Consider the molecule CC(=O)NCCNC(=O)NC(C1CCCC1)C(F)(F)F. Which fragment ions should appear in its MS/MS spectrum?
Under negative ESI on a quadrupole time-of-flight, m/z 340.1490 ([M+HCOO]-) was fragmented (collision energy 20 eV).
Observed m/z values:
```text
127.051 100
274.138 33
294.144 30
254.131 9
340.152 2
```
